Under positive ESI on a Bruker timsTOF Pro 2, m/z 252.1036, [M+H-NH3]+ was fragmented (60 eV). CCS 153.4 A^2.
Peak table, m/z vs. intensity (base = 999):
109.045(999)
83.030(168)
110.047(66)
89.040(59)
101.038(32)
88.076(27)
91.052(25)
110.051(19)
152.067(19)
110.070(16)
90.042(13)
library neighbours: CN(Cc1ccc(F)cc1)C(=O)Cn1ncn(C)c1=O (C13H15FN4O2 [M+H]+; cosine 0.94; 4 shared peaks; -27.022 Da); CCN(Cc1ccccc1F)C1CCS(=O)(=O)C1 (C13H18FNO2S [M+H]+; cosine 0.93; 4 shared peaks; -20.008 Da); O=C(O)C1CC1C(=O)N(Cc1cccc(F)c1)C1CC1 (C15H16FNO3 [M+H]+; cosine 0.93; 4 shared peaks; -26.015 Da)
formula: C13H17FN2O3
precursor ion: C13H15FNO3+
fragments: 109.045 C7H6F+, 101.038 C8H5+
diagnostic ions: 109.045 = fluorobenzyl; 91.052 = benzyl/tropylium
smiles: COCCN(CC(N)=O)C(=O)Cc1ccc(F)cc1
